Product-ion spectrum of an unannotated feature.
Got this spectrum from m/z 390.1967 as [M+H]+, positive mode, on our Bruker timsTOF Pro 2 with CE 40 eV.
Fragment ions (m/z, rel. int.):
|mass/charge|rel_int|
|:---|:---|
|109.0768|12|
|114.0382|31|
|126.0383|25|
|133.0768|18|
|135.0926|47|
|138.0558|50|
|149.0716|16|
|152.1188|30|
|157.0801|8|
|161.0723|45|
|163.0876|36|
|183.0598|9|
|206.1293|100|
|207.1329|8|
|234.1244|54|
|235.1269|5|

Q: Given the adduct [M+H]+, what is the neutral mass? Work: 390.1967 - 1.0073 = 389.1894 Da.
The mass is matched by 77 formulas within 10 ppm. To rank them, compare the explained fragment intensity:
C16H28FN5O3S -0.7 ppm, 100%
C17H32N3O3PS -2.0 ppm, 100%
C14H28ClN9S +4.5 ppm, 100%
C19H27N5O2S +2.3 ppm, 98%
Explained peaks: C19H27N5O2S ties C14H28ClN9S. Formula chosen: C19H27N5O2S (+2.3 ppm, RDBE 9).
Fragment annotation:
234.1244 C12H16N3O2+, loss of C7H12N2S
206.1293 C11H16N3O+, loss of C8H12N2OS
163.0876 C9H11N2O+, loss of C10H17N3OS
161.0723 C9H9N2O+, loss of C10H19N3OS
152.1188 C8H14N3+, loss of C11H14N2O2S
138.0558 C7H8NO2+, loss of C12H20N4S
135.0926 C8H11N2+, loss of C11H17N3O2S
126.0383 C6H8NS+, loss of C13H20N4O2
114.0382 C5H8NS+, loss of C14H20N4O2
Confirmed: CCN1C(=O)CC(C(=O)N(C)CCc2ncc(C)s2)C1c1cnn(C)c1C (C19H27N5O2S).
